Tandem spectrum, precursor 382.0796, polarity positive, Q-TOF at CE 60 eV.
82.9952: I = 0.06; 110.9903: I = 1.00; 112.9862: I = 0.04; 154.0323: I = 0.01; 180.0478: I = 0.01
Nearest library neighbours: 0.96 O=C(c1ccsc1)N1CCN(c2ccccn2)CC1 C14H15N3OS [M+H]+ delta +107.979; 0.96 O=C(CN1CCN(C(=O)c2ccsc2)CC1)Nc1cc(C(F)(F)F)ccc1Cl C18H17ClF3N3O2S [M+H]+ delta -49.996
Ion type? [M+H]+
Empirical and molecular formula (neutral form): C17H17ClFN3O2S
Parent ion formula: C17H18ClFN3O2S+
What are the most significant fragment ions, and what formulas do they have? 110.9903 C5H3OS+; 82.9952 C4H3S+
Suggested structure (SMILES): Clc1ccc(F)c(NC(=O)CN2CCN(C(=O)c3cccs3)CC2)c1
Q: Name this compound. N-(5-chloro-2-fluorophenyl)-2-[4-(thiophene-2-carbonyl)piperazin-1-yl]acetamide
